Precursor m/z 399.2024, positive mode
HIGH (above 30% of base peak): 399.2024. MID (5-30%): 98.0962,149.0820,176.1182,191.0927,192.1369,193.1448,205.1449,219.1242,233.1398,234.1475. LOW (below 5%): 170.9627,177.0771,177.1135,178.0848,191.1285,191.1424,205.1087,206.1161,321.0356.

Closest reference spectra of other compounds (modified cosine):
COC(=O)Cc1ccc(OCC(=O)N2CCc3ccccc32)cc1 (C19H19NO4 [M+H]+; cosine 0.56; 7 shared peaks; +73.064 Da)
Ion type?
[M+H]+
Candidate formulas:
C21H26N4O4 (-0.7 ppm), C18H35FO4S2 (-2.4 ppm), C15H35N4O2PS2 (+3.1 ppm), C20H29F2N2O2P (+4.1 ppm); 44 CHNOPSFCl formulas within 5 ppm
What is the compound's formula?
C21H26N4O4
DBE:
11
Q: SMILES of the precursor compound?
COc1cc(C(C)=O)ccc1OCC(=O)Nc1cc(N2CCC(C)CC2)ncn1
MS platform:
Orbitrap ID-X
CE:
merged NCE 20/45/60
